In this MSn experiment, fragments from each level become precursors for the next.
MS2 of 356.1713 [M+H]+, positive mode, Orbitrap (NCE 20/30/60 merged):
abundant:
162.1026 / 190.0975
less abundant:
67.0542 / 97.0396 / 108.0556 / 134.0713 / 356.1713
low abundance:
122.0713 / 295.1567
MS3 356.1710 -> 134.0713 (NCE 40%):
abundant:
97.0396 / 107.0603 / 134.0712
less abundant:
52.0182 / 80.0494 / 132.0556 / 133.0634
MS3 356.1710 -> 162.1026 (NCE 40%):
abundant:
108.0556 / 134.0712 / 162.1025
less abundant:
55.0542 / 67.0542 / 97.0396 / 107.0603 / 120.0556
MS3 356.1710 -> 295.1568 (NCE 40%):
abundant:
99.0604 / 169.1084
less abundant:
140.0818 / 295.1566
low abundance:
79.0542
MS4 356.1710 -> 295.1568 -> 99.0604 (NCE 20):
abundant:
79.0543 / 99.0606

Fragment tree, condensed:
C18H22N5O3+ -(C11H14N2O3)-> C7H8N3+
C18H22N5O3+ -(C9H10N2O3)-> C9H12N3+
C18H22N5O3+ -(CH3NO2)-> C17H19N4O+
Formula	C18H21N5O3
Smiles	COC(=O)Nc1ccc(NC(=O)C2CCCN(c3cnccn3)C2)cc1
